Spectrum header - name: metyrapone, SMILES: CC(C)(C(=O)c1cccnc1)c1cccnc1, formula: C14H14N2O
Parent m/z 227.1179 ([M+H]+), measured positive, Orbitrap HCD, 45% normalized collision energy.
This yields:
**low (up to 5%)** 79.042,93.057
**high (over 30%)** 106.065,120.081,121.089
